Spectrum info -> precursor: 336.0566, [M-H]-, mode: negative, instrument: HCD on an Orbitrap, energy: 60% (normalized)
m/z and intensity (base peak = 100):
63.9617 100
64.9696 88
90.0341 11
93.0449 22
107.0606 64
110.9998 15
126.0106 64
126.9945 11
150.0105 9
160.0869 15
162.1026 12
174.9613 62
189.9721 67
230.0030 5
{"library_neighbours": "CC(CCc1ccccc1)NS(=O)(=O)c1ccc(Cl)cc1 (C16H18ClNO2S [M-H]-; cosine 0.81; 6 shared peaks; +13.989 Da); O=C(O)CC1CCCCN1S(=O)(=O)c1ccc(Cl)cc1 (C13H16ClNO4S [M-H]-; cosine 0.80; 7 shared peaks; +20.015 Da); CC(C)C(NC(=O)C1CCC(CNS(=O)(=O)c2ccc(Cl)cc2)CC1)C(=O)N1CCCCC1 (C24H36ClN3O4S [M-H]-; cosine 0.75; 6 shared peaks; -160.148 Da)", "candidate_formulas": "C12H20Cl2F3NS (-2.0 ppm), C8H12F5N5O2S (+2.0 ppm), C15H16ClN3O2S (-3.9 ppm), C13H9F2N5O4 (+4.8 ppm); 43 CHNOPSFCl formulas within 5 ppm", "formula": "C15H16ClN3O2S", "fragments": "189.9721 C6H5ClNO2S-; 64.9696 HO2S-; 63.9617 O2S-", "smiles": "Clc1cccc(S(=O)(=O)NC2CCN(c3ccccn3)C2)c1"}
